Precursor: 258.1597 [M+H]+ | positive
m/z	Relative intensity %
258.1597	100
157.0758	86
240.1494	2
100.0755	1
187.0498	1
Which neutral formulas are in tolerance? C15H19N3O (-1.5 ppm), C7H21ClFN7 (-2.6 ppm), C10H19F4N3 (+3.6 ppm); 4 CHNOPSFCl formulas within 5 ppm
State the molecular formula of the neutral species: C15H19N3O
Major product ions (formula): 157.0758 C10H9N2+
Groups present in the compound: alcohol; tertiary amine; benzene ring; piperidine; pyrazole
Output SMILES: OC1CCN(Cc2ccn(-c3ccccc3)n2)CC1
Which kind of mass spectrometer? Orbitrap ID-X
CE: 20% (normalized)
